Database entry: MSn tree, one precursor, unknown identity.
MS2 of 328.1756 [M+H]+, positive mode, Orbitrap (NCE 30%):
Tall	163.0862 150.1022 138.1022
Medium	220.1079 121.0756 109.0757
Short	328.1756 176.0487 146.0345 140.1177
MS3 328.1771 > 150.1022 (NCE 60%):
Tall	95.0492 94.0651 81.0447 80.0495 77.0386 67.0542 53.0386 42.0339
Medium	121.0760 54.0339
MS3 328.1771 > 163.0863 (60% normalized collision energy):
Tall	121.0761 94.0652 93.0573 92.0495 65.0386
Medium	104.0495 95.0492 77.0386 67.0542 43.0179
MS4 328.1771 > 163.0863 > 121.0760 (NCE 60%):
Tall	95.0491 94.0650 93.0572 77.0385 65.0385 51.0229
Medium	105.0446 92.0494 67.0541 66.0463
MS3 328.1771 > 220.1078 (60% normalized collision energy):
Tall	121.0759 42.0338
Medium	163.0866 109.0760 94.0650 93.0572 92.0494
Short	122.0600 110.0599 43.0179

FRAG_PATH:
C17H22N5O2+ -(C9H10N2O2)-> C8H12N3+
C17H22N5O2+ -(C8H11N3O)-> C9H11N2O+ -(C2H2O)-> C7H9N2+
C17H22N5O2+ -(C6H8N2)-> C11H14N3O2+
Question: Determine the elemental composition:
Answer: C17H21N5O2
Question: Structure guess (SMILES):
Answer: CC(=O)Nc1cccc(NC(=O)CN2Cc3cn[nH]c3C(C)C2)c1
